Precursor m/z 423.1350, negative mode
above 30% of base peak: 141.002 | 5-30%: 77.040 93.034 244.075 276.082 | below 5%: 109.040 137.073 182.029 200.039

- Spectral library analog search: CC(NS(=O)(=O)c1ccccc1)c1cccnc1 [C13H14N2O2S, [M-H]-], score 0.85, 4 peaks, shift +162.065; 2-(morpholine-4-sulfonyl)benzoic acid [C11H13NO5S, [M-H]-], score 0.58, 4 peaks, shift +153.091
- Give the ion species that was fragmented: [M+HCOO]-
- What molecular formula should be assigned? C17H22N4O4S
- Identify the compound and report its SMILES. CCn1cc(C2CN(S(=O)(=O)c3ccc(C(=O)NC)cc3)CCO2)cn1
- MS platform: Bruker timsTOF Pro 2
- Which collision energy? 60 eV
- Collision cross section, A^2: 195.2
